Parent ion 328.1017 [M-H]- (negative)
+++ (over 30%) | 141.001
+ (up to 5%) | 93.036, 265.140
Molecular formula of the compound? C18H19NO3S. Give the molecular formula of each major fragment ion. 141.001 C6H5O2S-. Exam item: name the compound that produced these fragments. N-{2-[(benzenesulfonyl)methyl]phenyl}-2-methylcyclopropane-1-carboxamide. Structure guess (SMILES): c1ccccc1S(=O)(=O)Cc1ccccc1NC(=O)C1CC1C. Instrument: Bruker timsTOF Pro 2. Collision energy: 20 eV. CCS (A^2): 179.6.
